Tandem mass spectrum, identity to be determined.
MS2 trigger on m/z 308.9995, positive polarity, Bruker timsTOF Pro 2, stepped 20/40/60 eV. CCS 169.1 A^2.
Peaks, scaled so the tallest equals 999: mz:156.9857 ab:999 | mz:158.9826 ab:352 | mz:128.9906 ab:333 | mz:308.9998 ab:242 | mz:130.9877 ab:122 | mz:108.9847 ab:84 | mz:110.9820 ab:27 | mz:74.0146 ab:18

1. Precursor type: [M+H]+
2. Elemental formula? C14H7Cl2FN2O
3. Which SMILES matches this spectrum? N#Cc1ccc(NC(=O)c2ccc(Cl)cc2F)cc1Cl
